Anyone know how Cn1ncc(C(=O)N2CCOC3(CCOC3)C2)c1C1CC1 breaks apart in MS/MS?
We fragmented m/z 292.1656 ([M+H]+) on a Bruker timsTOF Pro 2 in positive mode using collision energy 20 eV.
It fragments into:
83.0497  0.07 (C5H7O+) | 121.0766  0.06 (C7H9N2+) | 126.0917  0.06 (C7H12NO+) | 149.0714  1.00 (C8H9N2O+) | 292.1660  0.60 (C15H22N3O3+)
CCS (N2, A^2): 166.6
